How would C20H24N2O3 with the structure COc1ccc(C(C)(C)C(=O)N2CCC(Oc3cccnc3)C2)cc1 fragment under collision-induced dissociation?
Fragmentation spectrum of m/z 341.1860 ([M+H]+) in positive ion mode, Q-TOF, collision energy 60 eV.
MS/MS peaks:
{77.0395=55 C6H5+,91.0553=210 C7H7+,94.0417=65 C6H6O+,96.0452=747 C5H6NO+,109.0660=183 C7H9O+,110.0972=121 C7H12N+,121.0653=999 C8H9O+,149.0967=359 C10H13O+}
